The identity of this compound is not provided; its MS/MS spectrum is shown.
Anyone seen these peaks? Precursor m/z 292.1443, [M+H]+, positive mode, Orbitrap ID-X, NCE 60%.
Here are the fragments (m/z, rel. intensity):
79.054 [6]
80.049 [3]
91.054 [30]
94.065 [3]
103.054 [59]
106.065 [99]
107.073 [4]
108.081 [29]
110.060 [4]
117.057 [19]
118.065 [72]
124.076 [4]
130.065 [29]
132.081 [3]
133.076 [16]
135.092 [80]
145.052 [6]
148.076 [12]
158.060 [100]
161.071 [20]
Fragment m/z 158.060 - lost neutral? C8H10N2. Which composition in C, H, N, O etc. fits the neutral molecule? C18H17N3O. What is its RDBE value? 12. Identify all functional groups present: amide, benzene ring, pyridine, indole. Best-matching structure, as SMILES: Cc1cccc2cc(C(=O)N3CCc4ncccc4C3)[nH]c12.
